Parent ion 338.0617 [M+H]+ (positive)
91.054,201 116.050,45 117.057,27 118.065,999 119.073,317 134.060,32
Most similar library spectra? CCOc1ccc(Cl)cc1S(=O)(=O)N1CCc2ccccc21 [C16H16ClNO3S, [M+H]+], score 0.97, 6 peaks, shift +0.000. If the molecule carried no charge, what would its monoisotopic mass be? 337.0539. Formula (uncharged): C16H16ClNO3S. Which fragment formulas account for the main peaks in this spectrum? 119.073 C8H9N+; 118.065 C8H8N+; 116.050 C8H6N+; 91.054 C7H7+. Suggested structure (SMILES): COc1cc(C)c(Cl)cc1S(=O)(=O)N1CCc2ccccc21. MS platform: Bruker timsTOF Pro 2. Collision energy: 60 eV. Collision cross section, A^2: 174.7.
